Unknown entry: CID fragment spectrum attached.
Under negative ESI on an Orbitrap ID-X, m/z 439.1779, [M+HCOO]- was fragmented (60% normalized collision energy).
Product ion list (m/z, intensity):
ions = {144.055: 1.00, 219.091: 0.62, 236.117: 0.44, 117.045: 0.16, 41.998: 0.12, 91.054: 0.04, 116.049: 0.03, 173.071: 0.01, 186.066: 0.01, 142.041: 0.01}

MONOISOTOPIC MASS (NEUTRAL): 394.1794
Looking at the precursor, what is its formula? C26H23N4O3-
Product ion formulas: 41.998 CNO-
Suggest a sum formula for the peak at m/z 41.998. CNO-
Identify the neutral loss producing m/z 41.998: C25H23N3O2
Marker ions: 41.998 = cyanate
Predicted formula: C25H22N4O
RDB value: 17
Which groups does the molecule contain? amide; benzene ring; indole; imidazole
Proposed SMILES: c1ccc2ccn(CC(=O)NC(Cc3ccccc3)c3nc4ccccc4[nH]3)c2c1
